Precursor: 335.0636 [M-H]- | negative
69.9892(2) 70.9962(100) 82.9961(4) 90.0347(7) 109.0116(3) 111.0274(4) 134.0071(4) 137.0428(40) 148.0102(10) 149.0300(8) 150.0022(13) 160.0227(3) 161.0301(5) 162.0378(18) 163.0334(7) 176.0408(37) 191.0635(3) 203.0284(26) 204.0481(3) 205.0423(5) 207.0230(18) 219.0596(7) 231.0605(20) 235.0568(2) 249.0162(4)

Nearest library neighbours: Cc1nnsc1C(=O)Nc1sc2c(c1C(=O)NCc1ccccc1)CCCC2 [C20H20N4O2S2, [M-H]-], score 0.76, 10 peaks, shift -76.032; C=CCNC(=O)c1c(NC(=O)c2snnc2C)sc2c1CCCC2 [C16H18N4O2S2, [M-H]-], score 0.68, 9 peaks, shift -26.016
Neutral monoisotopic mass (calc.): 336.0715
Chemical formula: C14H16N4O2S2
Give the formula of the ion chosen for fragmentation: C14H15N4O2S2-
Which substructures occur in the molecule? amide; thiophene
Deduced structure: O=C(NC)c1c(NC(=O)c2snnc2C)sc2c1CCCC2
Instrument: Bruker timsTOF Pro 2
Collision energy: 60 eV
Collision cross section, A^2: 176.4
